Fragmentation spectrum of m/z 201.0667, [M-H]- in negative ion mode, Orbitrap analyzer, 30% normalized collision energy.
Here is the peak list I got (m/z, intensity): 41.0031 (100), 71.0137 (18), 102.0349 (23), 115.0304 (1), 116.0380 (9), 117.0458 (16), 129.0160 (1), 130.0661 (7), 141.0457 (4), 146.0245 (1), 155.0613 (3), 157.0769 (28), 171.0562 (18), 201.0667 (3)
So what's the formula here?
C11H10N2O2
Molecular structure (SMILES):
N#Cc1ccccc1N1CC(C(=O)O)C1
Best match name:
1-(2-Cyanophenyl)azetidine-3-carboxylic acid
